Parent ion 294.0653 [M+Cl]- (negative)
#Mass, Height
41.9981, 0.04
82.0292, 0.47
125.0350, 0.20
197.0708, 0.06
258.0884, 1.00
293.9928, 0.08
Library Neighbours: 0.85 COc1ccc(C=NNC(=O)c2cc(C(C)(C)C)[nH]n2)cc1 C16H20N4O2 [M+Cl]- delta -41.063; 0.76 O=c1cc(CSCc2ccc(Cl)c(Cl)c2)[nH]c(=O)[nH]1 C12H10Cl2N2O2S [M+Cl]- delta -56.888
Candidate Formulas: C13H13N3O3 (+0.8 ppm), C6H19ClN5O2P (-2.3 ppm), C9H17F3NO2P (+3.9 ppm), C8H14ClN7O (+4.1 ppm); 10 CHNOPSFCl formulas within 5 ppm
Formula: C13H13N3O3
Smiles: CC(=O)c1c(N)n(Cc2ccccc2)c(=O)[nH]c1=O
Instrument: Orbitrap ID-X
Collision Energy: stepped or merged NCE 15/20/60
